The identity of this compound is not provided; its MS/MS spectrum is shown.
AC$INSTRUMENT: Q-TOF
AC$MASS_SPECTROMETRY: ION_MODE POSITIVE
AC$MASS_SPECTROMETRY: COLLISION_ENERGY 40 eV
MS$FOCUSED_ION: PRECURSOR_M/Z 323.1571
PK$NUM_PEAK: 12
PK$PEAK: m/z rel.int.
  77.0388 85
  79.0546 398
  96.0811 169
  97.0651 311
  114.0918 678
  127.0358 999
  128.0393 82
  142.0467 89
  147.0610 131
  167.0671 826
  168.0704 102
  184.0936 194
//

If [M+H]+ is correct, the neutral compound is 323.1571 - 1.0073 = 322.1498 Da.
Accurate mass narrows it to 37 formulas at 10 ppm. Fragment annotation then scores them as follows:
C12H26N4O2S2 +0.3 ppm, 83%
C17H20F2N2O2 +1.7 ppm, 97%
C14H21F3N2O3 -1.9 ppm, 74%
C10H17F3N8O +6.5 ppm, 92%
Highest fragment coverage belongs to C17H20F2N2O2, which deviates by +1.7 ppm and has RDBE 8.
Assign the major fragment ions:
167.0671 C10H9F2+, loss of C7H12N2O2
127.0358 C7H5F2+, loss of C10H16N2O2
114.0918 C6H12NO+, loss of C11H9F2NO
97.0651 C6H9O+, loss of C11H12F2N2O
79.0546 C6H7+, loss of C11H14F2N2O2
Interpreted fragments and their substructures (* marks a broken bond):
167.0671 *C(c1cc(F)ccc1F)C1CC1
127.0358 *C(*)c1cc(F)ccc1F
114.0918 *NC1CC2CCC1O2
97.0651 *C1CC2CCC1O2
Spectrum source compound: O=C(NC1CC2CCC1O2)NC(c1cc(F)ccc1F)C1CC1, C17H20F2N2O2.
